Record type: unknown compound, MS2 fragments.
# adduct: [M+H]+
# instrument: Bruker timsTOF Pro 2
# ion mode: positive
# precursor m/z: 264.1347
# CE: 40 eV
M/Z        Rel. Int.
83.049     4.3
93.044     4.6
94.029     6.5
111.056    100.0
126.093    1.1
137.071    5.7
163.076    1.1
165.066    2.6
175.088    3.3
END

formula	C13H17N3O3
smiles	CC(NC(=O)C1CCC1)C(=O)Nc1ncccc1O
